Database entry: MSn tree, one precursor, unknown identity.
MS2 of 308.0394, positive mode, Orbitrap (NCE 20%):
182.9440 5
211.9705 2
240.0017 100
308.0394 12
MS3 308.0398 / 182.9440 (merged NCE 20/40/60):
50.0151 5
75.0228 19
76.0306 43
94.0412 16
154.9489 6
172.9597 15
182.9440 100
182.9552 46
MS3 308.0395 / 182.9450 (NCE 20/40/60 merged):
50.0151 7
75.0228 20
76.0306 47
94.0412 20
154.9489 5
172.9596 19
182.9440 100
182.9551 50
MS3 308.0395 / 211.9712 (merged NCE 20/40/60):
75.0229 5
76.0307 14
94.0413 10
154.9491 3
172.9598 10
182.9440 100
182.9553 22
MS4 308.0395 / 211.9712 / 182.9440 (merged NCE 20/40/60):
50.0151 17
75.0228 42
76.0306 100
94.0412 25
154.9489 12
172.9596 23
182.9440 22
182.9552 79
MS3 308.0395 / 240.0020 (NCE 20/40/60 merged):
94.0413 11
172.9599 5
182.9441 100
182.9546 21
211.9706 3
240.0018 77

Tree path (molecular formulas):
C13H15BrN3O+, minus C6H11N3 gives C7H4BrO+
C13H15BrN3O+, minus C6H11N3 gives C7H4BrO+
C13H15BrN3O+, minus C5H8N2 gives C8H7BrNO+, minus CH3N gives C7H4BrO+
C13H15BrN3O+, minus C3H4N2 gives C10H11BrNO+
1. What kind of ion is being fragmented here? [M+H]+
2. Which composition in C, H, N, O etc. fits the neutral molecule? C13H14BrN3O
3. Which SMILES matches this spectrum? O=C(NCCCn1ccnc1)c1ccccc1Br
